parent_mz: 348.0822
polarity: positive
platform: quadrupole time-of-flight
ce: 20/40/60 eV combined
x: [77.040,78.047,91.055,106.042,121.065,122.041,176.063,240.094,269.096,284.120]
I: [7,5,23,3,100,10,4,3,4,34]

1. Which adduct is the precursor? [M+H]+
2. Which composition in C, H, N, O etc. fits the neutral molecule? C16H14FN3O3S
3. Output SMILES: COc1cccc(CS(=O)(=O)c2nnc(-c3ccccc3F)[nH]2)c1
